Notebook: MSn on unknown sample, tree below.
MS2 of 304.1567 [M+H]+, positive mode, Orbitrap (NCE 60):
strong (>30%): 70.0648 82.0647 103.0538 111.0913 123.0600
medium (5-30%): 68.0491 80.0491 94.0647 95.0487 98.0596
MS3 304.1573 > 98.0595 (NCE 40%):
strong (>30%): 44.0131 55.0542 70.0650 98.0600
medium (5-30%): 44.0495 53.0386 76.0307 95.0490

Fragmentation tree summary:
C15H19FN5O+ -(C10H11FN4)-> C5H8NO+
{"formula": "C15H18FN5O", "smiles": "CC(NC(=O)C1CCNc2c1nnn2C)c1ccc(F)cc1"}
